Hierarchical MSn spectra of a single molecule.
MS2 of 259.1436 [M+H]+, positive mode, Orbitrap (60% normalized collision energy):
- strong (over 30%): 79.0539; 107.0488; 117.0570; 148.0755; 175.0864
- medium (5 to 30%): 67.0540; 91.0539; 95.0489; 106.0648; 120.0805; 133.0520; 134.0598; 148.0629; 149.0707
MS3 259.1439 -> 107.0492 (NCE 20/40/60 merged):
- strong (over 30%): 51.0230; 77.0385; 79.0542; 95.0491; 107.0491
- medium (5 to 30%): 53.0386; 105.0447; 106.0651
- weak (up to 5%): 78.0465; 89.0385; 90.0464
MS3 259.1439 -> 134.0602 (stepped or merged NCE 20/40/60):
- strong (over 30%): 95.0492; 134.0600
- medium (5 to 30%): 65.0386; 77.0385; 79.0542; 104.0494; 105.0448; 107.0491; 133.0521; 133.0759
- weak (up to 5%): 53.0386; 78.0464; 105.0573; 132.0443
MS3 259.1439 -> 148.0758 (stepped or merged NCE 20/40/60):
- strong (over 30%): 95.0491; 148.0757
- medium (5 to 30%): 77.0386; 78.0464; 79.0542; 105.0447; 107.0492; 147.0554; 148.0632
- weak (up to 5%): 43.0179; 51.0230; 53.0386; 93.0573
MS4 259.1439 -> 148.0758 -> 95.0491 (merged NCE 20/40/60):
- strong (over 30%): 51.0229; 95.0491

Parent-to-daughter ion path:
C15H19N2O2+ -(C8H12N2O)-> C7H7O+
C15H19N2O2+ -(C7H11NO)-> C8H8NO+
Question: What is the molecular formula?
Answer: C15H18N2O2
Question: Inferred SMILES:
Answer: Cc1cccc2nc(N3CCOCC4(CC4)C3)oc12
Question: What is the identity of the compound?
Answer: 8-(7-methyl-1,3-benzoxazol-2-yl)-5-oxa-8-azaspiro[2.6]nonane
